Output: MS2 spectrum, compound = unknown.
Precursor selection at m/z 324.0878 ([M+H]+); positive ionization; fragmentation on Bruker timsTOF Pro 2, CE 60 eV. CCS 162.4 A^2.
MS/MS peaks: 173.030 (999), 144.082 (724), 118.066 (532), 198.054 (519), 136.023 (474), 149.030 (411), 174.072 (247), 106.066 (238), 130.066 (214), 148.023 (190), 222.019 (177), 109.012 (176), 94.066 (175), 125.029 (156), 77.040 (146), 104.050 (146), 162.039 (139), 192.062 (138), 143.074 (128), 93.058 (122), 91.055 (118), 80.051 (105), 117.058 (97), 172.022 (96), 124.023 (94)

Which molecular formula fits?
C13H16F3NO3S
Structure, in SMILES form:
c1ccc(N2CCC(O)(C(F)(F)F)C2)c(S(=O)(=O)CC)c1
